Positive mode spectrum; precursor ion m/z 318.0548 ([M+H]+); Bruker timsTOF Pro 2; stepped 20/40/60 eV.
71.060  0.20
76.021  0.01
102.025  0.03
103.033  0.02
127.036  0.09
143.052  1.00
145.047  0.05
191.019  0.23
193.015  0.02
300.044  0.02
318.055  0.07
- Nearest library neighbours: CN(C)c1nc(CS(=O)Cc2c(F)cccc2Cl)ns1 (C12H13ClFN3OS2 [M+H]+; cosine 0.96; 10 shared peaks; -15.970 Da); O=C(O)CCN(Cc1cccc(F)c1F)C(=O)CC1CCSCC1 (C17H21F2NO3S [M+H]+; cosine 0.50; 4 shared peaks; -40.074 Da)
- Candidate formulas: C12H13F2N3OS2 (+2.2 ppm), C9H9ClF5N5 (+2.7 ppm), C15H12FN3S2 (+5.9 ppm), C20H6F3N (+7.2 ppm), C8H16ClN3O6S (+8.5 ppm); 70 CHNOPSFCl formulas within 10 ppm
- Write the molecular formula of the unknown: C12H13F2N3OS2
- Write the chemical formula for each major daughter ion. 191.019 C5H9N3OS2+; 145.047 C7H10FS+
- m/z 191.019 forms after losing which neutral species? C7H5F2
- Structure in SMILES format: CN(C)c1nc(CS(=O)Cc2c(F)cccc2F)ns1
- Proper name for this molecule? 3-{[(2,6-difluorophenyl)methanesulfinyl]methyl}-N,N-dimethyl-1,2,4-thiadiazol-5-amine
